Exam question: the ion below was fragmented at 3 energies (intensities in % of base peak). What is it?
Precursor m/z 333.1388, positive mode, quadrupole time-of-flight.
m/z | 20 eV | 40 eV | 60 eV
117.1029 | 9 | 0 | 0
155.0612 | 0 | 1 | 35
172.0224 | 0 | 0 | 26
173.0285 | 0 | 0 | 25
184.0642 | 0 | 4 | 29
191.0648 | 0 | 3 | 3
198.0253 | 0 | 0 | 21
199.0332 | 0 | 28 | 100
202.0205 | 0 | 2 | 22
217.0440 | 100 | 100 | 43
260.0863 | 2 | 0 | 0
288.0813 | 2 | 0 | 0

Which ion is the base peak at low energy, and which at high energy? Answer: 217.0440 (C11H9N2OS+) and 199.0332 (C11H7N2S+), respectively.
{"adduct": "[M+H]+", "fragments": "217.0440 C11H9N2OS+, 202.0205 C10H6N2OS+, 199.0332 C11H7N2S+, 198.0253 C11H6N2S+, 173.0285 C10H7NS+, 172.0224 C10H6NS+", "formula": "C16H20N4O2S", "smiles": "Cc1cc(-c2ncccc2NC(=O)NC(C)C(=O)N(C)C)cs1", "name": "(2S)-N,N-dimethyl-2-({[2-(5-methylthiophen-3-yl)pyridin-3-yl]carbamoyl}amino)propanamide"}
